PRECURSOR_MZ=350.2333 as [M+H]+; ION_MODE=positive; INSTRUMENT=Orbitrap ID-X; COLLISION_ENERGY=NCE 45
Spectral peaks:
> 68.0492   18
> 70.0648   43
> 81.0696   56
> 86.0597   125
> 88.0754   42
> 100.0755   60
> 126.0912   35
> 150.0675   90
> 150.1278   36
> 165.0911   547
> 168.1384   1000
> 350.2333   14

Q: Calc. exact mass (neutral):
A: 349.2253
Q: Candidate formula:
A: C20H31NO4
Q: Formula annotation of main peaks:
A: 168.1384 C10H18NO+; 165.0911 C10H13O2+; 150.0675 C9H10O2+; 100.0755 C5H10NO+; 86.0597 C4H8NO+
Q: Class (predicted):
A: Benzenoids > Phenols > Tyrosols and derivatives
Q: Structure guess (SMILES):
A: COc1ccc(CCOC2CCCCC2N2CCC(O)C2)cc1OC
Q: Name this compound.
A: Vernakalant
